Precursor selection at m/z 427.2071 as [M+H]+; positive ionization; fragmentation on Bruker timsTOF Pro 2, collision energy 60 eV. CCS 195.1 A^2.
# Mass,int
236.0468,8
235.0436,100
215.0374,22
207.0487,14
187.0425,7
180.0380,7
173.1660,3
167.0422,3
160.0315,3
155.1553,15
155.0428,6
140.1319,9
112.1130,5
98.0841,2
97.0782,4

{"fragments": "173.1660 C9H21N2O+; 155.1553 C9H19N2+; 140.1319 C8H16N2+; 112.1130 C7H14N+; 97.0782 C5H9N2+", "formula": "C19H25F3N6O2", "rdbe": "9", "groups": "alcohol, tertiary amine, urea, pyridine, piperazine, pyrazole, trifluoromethyl", "smiles": "CC1CN(CC(C)(C)O)CCN1C(=O)Nc1ccn(-c2ncccc2C(F)(F)F)n1"}
